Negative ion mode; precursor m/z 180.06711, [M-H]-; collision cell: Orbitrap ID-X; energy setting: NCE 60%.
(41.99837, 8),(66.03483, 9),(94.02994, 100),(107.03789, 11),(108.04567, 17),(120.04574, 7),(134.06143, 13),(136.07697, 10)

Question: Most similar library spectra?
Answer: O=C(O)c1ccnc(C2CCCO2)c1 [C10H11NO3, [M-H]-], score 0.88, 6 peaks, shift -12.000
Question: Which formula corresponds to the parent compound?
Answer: C9H11NO3
Question: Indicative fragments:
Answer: 41.99837 = cyanate
Question: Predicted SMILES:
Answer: c1cc(C(C)C)[nH]c(=O)c1C(=O)O
